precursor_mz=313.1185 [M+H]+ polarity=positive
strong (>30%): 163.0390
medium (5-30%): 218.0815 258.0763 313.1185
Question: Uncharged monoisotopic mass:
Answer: 312.1110
Question: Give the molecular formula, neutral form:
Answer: C17H16N2O4
Question: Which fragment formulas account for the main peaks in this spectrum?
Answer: 218.0815 C12H12NO3+, 163.0390 C9H7O3+
Question: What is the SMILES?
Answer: O=C(c1cccc2c1OCCO2)N1CC(Oc2ccncc2)C1
Question: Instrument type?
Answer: Orbitrap ID-X
Question: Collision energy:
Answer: NCE 20%
